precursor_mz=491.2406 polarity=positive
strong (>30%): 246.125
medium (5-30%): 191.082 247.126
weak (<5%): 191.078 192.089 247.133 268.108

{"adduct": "[2M+H]+", "formula": "C13H15N3O2", "precursor_ion": "C26H31N6O4+", "fragments": "246.125 C13H16N3O2+; 191.082 C10H11N2O2+", "name": "N-methyl-4-({[(prop-2-yn-1-yl)carbamoyl]amino}methyl)benzamide", "smiles": "C#CCNC(=O)NCc1ccc(C(=O)NC)cc1", "instrument": "Bruker timsTOF Pro 2", "collision_energy": "20 eV", "ccs": "207.6"}
